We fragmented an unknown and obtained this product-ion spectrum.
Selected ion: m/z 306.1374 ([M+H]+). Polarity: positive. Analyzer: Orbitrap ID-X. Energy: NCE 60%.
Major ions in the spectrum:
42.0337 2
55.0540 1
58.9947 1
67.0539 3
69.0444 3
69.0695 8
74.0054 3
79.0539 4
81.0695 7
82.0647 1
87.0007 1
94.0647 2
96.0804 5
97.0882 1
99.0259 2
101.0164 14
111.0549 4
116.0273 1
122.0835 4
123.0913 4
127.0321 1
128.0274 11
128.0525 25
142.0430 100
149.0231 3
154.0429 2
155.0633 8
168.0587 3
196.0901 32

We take [M+H]+, so the intact neutral weighs 306.1374 - 1.0073 = 305.1301 Da.
At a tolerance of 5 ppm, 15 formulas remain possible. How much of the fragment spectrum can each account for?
C11H17F2N5O3 +0.6 ppm, 77%
C14H19N5OS -3.0 ppm, 99%
C8H18F3N5O4 -3.2 ppm, 64%
C9H22F2N3O4P -4.8 ppm, 63%
m/z 87.0007 -> C2H3N2S+ (from C14H19N5OS); no match within C11H17F2N5O3.
Since C14H19N5OS explains more fragment intensity than any rival, it was chosen (-3.0 ppm, RDBE 8).
Fragment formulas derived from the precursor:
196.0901 C9H14N3S+, loss of C5H6N2O
142.0430 C5H8N3S+, loss of C9H12N2O
128.0274 C4H6N3S+, loss of C10H14N2O
101.0164 C3H5N2S+, loss of C11H15N3O
69.0695 C5H9+, loss of C9H11N5OS
Fragment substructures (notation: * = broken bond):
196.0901 *CC1CCCN(c2nc(C)ns2)C1
101.0164 *c1nc(C)ns1
Result: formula C14H19N5OS, SMILES n1cc(C)cnc1OCC1CCCN(c2nc(C)ns2)C1
